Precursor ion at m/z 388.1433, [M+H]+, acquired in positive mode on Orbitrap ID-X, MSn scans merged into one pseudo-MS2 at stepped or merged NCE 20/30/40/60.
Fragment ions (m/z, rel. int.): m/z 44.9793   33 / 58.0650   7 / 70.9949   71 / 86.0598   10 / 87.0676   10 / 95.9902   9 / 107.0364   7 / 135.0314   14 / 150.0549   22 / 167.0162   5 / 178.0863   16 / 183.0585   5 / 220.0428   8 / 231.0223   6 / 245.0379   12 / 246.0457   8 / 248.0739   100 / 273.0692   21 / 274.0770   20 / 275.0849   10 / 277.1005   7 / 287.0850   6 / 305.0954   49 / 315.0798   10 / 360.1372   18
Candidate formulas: C17H23ClFN3O4 (-0.2 ppm), C18H21N5O3S (-1.3 ppm), C12H23ClF5N3O3 (+3.1 ppm); 57 CHNOPSFCl formulas within 5 ppm. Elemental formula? C18H21N5O3S. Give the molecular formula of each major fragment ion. 220.0428 C11H10NO2S+, 86.0598 C4H8NO+, 58.0650 C3H8N+. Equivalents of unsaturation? 11. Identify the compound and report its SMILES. CCNC(=O)Cn1cc(-c2csc(-c3ccc(OCC)c(OC)c3)n2)nn1.
